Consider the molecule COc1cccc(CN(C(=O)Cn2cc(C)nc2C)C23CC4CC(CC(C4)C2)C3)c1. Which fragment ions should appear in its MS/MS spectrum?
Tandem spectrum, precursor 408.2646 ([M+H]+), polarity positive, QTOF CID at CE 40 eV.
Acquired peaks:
large, >30%: 408.2661 [C25H34N3O2+] 135.1175 [C10H15+]
medium, 5-30%: 274.1549 [C15H20N3O2+] 272.1398 [C15H18N3O2+] 97.0766 [C5H9N2+] 270.1854 [C18H24NO+] 121.0653 [C8H9O+]
small, <5%: 107.0860 [C8H11+] 110.0841 [C6H10N2+] 93.0703 [C7H9+] 137.0718 [C7H9N2O+] 79.0546 [C6H7+]
CCS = 206.5
